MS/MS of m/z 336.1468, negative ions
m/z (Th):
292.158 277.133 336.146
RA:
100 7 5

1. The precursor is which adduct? [M-H]-
2. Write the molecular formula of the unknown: C18H19N5O2
3. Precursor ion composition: C18H18N5O2-
4. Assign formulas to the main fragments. 292.158 C17H18N5-
5. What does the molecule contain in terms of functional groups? carboxylic acid; pyridine; pyrazole
6. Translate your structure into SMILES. Cc1nn(C)c2nc(C=Cc3cnn(C4CCC4)c3)cc(C(=O)O)c12
7. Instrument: Bruker timsTOF Pro 2
8. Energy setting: 20/40/60 eV combined
9. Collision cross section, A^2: 199.4
